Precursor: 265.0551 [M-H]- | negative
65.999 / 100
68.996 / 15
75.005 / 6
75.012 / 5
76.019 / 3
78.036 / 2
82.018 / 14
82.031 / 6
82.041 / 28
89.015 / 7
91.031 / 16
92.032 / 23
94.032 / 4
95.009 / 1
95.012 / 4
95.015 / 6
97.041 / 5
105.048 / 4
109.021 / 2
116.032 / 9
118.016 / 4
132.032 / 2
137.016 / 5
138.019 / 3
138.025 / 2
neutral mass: 266.0627
formula: C8H9F3N4O3
groups: carboxylic acid; amide; trifluoromethyl
smiles: Cn1cc(C(=O)NC(CC(=O)O)C(F)(F)F)nn1
instrument: Bruker timsTOF Pro 2
collision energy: 60 eV
ccs: 153.1
